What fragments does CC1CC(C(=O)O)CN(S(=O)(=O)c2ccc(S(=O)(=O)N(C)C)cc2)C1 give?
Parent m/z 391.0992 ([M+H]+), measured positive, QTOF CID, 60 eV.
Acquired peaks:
74.0151  18 C6H2+
75.0232  100 C6H3+
77.0387  76 C6H5+
79.0543  17 C6H7+
80.0495  13 C5H6N+
82.0655  53 C5H8N+
91.0547  27 C7H7+
92.0176  24 C2H6NOS+
96.0816  24 C6H10N+
97.0887  13 C6H11N+
105.0583  23 C7H7N+
108.0813  65 C7H10N+
118.0664  11
120.0811  27
136.0766  46
184.0436  48 C8H10NO2S+
CCS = 189.4
